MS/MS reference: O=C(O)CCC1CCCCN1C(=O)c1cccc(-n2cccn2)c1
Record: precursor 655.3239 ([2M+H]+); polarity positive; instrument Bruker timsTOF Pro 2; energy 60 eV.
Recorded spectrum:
big peaks, > 30 %: 171.056 [C10H7N2O+]
mid-size peaks, 5–30 %: 140.108 [C8H14NO+], 143.061 [C9H7N2+], 189.066
small peaks, ≤ 5 %: 328.166 [C18H22N3O3+]
CCS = 243.4
